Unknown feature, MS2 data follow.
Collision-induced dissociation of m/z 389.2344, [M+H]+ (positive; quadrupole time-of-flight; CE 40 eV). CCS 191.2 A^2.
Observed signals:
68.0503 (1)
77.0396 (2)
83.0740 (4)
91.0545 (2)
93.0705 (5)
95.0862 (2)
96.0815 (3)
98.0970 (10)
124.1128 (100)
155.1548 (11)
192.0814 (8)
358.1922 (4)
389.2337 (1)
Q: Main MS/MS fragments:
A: 358.1922 C23H24N3O+; 192.0814 C14H10N+; 155.1548 C9H19N2+; 124.1128 C8H14N+; 98.0970 C6H12N+; 93.0705 C7H9+; 83.0740 C5H9N+
Q: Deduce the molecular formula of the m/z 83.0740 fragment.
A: C5H9N+
Q: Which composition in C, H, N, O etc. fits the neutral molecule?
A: C24H28N4O
Q: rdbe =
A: 13
Q: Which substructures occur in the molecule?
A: tertiary amine; nitrile; urea; benzene ring; piperidine; pyrrolidine
Q: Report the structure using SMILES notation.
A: CN(C(=O)NCc1ccc(-c2ccccc2C#N)cc1)C1CC2CCC(C1)N2C
Q: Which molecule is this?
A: 1-({2'-cyano-[1,1'-biphenyl]-4-yl}methyl)-3-methyl-3-{8-methyl-8-azabicyclo[3.2.1]octan-3-yl}urea
